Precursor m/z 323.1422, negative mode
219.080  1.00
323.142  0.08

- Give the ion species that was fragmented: [M-H]-
- Formula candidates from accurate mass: C13H22F2N2O5 (-0.6 ppm), C9H18F6N6 (-0.7 ppm), C14H23F3N2OS (+3.6 ppm), C16H24N2O3S (-4.0 ppm); 20 CHNOPSFCl formulas within 5 ppm
- Assigned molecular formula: C16H24N2O3S
- What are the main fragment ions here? 219.080 C8H15N2O3S-
- What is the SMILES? O=S(=O)(CCc1ccccc1)NC1CN(C2CCOCC2)C1
- Instrument: Orbitrap ID-X
- Collision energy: NCE 15
